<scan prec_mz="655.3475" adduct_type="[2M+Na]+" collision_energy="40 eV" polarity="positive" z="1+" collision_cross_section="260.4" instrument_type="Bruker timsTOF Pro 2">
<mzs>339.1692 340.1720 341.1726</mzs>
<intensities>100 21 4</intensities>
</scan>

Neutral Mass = 316.1787
Formula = C18H24N2O3
